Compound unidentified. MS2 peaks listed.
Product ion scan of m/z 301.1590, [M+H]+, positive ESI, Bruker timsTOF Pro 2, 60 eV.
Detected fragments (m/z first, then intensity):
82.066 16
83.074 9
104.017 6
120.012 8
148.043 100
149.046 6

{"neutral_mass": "300.1508", "precursor_ion": "C14H25N2O3S+", "fragments": "148.043 C5H10NO2S+, 120.012 C3H6NO2S+, 104.017 C3H6NOS+, 83.074 C5H9N+, 82.066 C5H8N+", "formula": "C14H24N2O3S", "rdbe": "4", "groups": "amide, tertiary amine, piperidine", "smiles": "O=C(CN1CCS(=O)(=O)CC1)N1CCC2(CCC2)CC1"}
